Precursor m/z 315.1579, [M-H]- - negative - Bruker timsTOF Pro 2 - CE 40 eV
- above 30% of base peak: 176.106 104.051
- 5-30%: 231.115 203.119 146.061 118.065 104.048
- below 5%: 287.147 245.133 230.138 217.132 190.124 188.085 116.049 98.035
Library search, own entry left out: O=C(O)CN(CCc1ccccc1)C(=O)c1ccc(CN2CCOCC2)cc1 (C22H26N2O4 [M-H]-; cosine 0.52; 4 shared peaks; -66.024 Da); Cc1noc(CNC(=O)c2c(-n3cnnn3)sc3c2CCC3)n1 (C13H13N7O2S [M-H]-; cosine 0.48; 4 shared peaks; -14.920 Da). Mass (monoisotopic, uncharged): 316.1648. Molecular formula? C15H20N6O2. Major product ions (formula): 231.115 C13H15N2O2-; 203.119 C12H15N2O-; 190.124 C12H16NO-; 176.106 C11H14NO-; 146.061 C9H8NO-; 118.065 C8H8N-; 116.049 C8H6N-; 104.051 C7H6N-. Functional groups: amide, benzene ring. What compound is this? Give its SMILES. CCC(C)NC(=O)c1ccc(CNC(=O)Cn2cnnn2)cc1.
